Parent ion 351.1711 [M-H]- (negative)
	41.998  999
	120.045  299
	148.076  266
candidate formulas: C21H24N2O3 (-0.9 ppm), C17H28F3O2P (+1.3 ppm), C14H21FN8O2 (+3.5 ppm), C18H25FN2O4 (-4.1 ppm); 22 CHNOPSFCl formulas within 5 ppm
formula: C21H24N2O3
diagnostic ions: 41.998 = cyanate
smiles: COc1ccc(N2CC(CNC(=O)c3ccc(C)c(C)c3)CC2=O)cc1
instrument: Orbitrap ID-X
collision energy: NCE 60%
